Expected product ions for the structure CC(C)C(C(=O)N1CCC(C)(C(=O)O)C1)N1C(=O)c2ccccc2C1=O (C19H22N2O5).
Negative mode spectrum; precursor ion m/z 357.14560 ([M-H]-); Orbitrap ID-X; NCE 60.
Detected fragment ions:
41.99827:77 (CNO-);
116.05051:32 (C8H6N-);
128.07187:349 (C6H10NO2-);
146.02498:1000 (C8H4NO2-);
159.03278:882 (C9H5NO2-)
